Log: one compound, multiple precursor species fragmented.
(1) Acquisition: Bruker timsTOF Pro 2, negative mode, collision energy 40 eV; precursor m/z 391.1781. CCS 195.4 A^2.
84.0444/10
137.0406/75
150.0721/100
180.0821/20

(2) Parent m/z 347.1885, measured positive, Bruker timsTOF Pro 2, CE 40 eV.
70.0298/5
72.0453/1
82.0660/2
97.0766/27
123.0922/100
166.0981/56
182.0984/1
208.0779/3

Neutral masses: 346.1799 from 391.1781 as [M+HCOO]-; 346.1812 from 347.1885 as [M+H]+.
Neutral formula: C18H23FN4O2
Which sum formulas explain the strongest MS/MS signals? from the [M+H]+ precursor, 208.0779 C11H11FNO2+, 123.0922 C7H11N2+, 97.0766 C5H9N2+, 70.0298 C3H4NO+
Putative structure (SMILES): c1(C2CN(C(=O)NC(C)c3cn(C)nc3C)CCO2)cccc(F)c1
